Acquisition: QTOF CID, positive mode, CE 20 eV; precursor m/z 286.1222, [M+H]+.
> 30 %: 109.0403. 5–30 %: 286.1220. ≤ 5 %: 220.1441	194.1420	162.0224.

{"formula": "C12H19N3O3S", "fragments": "109.0403 C5H5N2O+", "smiles": "O=S1(=O)CCC(N(CCC)C(=O)c2ccnn2C)C1"}
